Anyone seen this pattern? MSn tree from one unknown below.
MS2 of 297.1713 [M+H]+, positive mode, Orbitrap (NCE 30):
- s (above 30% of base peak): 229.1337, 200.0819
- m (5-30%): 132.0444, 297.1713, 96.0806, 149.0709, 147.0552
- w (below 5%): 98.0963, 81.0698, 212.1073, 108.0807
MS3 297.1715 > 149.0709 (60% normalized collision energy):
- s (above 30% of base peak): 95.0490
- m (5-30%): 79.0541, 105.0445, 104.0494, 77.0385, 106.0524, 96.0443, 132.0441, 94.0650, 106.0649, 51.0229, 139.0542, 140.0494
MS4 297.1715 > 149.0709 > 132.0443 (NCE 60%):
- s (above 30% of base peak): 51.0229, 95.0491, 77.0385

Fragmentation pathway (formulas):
C17H21N4O+ -(C9H12N2)-> C8H9N2O+ -(H3N)-> C8H6NO+
Suggest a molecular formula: C17H20N4O
Assigned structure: c1c(Cn2ccnc2)cccc1NC(=O)N1C2CCC1CC2
